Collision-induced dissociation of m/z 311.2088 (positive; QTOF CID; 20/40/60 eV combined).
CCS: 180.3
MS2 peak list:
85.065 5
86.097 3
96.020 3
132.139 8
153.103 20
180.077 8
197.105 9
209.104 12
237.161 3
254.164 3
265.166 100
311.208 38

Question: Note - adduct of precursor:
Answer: [M+H]+
Question: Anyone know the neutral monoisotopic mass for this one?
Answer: 310.2005
Question: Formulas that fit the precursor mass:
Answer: C13H31N2O4P (-2.0 ppm), C15H26N4O3 (+3.3 ppm), C13H28F2N4S (+4.0 ppm), C15H26F4N2 (-5.4 ppm), C10H27ClN8O (+6.1 ppm); 14 CHNOPSFCl formulas within 10 ppm
Question: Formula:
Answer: C15H26N4O3
Question: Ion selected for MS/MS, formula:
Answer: C15H27N4O3+
Question: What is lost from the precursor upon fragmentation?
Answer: C2H6O (ethanol) to 265.166
Question: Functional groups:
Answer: amide
Question: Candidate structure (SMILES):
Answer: CCOCC(NC(=O)c1cn(C2CCOCC2)nn1)C(C)C
